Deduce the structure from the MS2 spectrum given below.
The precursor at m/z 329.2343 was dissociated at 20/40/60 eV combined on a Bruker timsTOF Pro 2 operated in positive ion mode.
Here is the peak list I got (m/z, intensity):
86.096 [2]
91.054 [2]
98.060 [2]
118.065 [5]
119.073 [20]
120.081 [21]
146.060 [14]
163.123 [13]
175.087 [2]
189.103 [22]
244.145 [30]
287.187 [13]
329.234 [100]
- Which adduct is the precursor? [M+H]+
- From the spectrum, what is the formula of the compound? C19H28N4O
- What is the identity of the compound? N-(2-cyano-2,2-dimethylethyl)-4-[4-(propan-2-yl)piperazin-1-yl]benzamide
- Structure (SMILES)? CC(C)N1CCN(c2ccc(C(=O)NCC(C)(C)C#N)cc2)CC1
